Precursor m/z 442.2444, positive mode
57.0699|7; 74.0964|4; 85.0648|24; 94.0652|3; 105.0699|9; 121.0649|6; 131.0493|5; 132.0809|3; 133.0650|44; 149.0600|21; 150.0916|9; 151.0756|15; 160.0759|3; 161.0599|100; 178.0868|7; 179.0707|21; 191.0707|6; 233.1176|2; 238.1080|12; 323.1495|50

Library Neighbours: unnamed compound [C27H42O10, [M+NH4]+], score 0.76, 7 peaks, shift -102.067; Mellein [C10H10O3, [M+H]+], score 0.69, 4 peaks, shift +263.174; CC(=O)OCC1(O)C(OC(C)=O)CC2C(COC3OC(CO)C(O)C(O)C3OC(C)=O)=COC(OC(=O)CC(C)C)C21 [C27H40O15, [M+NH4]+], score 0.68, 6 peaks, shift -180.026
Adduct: [M+NH4]+
Candidate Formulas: C22H32O8 (+2.0 ppm), C17H33ClF4N2O3 (-2.4 ppm), C17H34Cl2N6O2 (-3.4 ppm), C20H35ClF2N2OS (-4.9 ppm); 54 CHNOPSFCl formulas within 5 ppm
Formula: C22H32O8
Fragments: 323.1495 C17H23O6+; 179.0707 C10H11O3+; 161.0599 C10H9O2+; 151.0756 C9H11O2+; 149.0600 C9H9O2+; 133.0650 C9H9O+; 105.0699 C8H9+; 85.0648 C5H9O+
Rdbe: 7
Class: Monoterpenoids
Np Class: Terpenoids / Monoterpenoids / Iridoids monoterpenoids
Name: Didrovaltrate
Smiles: CC(=O)OC1CC2C(COC(=O)CC(C)C)=COC(OC(=O)CC(C)C)C2C12CO2
Instrument: Orbitrap ID-X
Collision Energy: 20% (normalized)
